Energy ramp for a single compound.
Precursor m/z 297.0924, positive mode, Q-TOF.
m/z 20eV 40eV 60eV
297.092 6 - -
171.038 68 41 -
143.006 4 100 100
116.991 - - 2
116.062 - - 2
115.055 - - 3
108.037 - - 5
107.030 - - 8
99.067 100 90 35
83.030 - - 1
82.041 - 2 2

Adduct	[M+H]+
Fragments	171.038 C9H9ClF+, 99.067 C3H7N4+
Formula	C13H14ClFN4O
Name	2-(4-chloro-2-fluorophenyl)-2-methyl-N-(5-methyl-1H-1,2,4-triazol-3-yl)propanamide
Smiles	Cc1nc(NC(=O)C(C)(C)c2ccc(Cl)cc2F)n[nH]1
